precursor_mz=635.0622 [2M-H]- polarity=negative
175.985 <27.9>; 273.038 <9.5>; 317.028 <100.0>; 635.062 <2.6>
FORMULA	C11H14N2O5S2
FRAGMENTS	175.985 C5H6NO2S2-
SMILES	Cc1sc(C(=O)N2CCC(C(=O)O)C2)cc1S(N)(=O)=O
NAME	1-(5-methyl-4-sulfamoylthiophene-2-carbonyl)pyrrolidine-3-carboxylic acid
INSTRUMENT	Bruker timsTOF Pro 2
COLLISION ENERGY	20/40/60 eV combined
CCS	218.8
